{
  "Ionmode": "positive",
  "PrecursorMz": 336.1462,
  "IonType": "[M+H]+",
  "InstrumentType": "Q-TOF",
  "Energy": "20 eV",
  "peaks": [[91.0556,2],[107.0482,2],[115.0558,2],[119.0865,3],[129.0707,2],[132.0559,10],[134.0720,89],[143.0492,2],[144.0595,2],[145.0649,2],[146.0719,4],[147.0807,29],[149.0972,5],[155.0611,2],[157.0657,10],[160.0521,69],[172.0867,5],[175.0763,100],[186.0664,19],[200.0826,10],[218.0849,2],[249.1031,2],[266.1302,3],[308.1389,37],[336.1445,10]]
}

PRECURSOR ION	C18H18N5O2+
FRAGMENTS	175.0763 C11H11O2+; 157.0657 C11H9O+; 149.0972 C10H13O+; 147.0807 C10H11O+; 119.0865 C9H11+
FORMULA	C18H17N5O2
SMILES	COc1cccc(C2CC2C(=O)Nc2cccc(-n3cnnn3)c2)c1
